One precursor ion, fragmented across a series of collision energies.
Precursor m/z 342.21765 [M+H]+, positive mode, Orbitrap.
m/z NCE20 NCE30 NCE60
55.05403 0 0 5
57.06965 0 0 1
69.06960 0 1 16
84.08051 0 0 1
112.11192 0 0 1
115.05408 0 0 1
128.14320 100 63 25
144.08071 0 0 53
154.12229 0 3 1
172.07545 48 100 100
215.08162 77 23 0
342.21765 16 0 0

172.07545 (C11H10NO+) becomes the base peak at high energy, while 128.14320 (C8H18N+) holds that role at low energy.
formula	C20H27N3O2
smiles	CC(C)C1CCCN(C(=O)NCc2cc3ccccc3n(C)c2=O)C1
